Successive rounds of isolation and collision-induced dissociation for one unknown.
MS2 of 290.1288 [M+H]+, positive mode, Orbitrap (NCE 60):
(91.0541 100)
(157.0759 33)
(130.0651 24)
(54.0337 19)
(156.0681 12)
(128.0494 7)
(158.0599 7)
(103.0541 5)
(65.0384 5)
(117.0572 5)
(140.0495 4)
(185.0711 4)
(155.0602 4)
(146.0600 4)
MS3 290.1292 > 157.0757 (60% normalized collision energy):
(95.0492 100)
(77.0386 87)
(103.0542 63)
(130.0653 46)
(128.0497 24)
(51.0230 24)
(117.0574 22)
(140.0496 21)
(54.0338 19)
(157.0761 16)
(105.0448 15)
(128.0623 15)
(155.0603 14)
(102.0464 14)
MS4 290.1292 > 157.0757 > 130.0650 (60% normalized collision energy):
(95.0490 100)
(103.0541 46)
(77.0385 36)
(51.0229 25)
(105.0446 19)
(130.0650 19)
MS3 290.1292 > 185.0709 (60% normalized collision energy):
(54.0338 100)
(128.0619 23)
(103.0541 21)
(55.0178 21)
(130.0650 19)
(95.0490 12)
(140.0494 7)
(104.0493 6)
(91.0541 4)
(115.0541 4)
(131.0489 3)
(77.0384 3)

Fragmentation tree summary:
C18H16N3O+ -(C8H7NO)-> C10H9N2+ -(CHN)-> C9H8N+
C18H16N3O+ -(C7H7N)-> C11H9N2O+
Question: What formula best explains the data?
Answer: C18H15N3O
Question: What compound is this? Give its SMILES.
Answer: O=C(NCc1ccccc1)c1cnnc(-c2ccccc2)c1
